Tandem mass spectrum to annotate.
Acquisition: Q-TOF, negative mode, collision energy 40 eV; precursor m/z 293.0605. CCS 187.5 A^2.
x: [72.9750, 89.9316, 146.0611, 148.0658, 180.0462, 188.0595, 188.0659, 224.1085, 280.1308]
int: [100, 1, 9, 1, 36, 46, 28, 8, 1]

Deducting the [M-H]- adduct from the precursor gives 293.0605 + 1.0073 = 294.0678 Da.
Entry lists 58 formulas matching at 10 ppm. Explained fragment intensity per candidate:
C13H14N2O4S +1.2 ppm, 95%
C11H16F2N2OS2 +1.9 ppm, 95%
C10H15FN2O5S -2.7 ppm, 95%
Result: C13H14N2O4S (+1.2 ppm, RDBE 8). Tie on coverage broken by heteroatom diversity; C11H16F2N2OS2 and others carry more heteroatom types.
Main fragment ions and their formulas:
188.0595 C10H8N2O2-, loss of C3H5O2S
146.0611 C9H8NO-, loss of C4H5NO3S
72.9750 C2HOS-, loss of C11H12N2O3
Bond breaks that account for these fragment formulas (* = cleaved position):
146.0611 *CC(=O)NCc1cccc(*)c1
72.9750 *SCC(*)=O
Answer: 3-{[2-(4-oxo-1,3-thiazolidin-3-yl)acetamido]methyl}benzoic acid; C13H14N2O4S; O=C(CN1CSCC1=O)NCc1cccc(C(=O)O)c1
